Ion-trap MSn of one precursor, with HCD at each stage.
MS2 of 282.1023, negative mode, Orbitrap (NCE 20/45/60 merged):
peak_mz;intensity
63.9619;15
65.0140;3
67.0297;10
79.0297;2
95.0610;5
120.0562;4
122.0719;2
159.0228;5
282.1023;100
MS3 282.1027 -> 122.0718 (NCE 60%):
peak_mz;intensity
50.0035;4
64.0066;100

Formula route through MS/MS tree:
C11H16N5O2S- -(C5H8N2O2S)-> C6H8N3-
adduct: [M-H]-
formula: C11H17N5O2S
smiles: CCn1cc(S(=O)(=O)Nc2c(C)c(C)nn2C)cn1
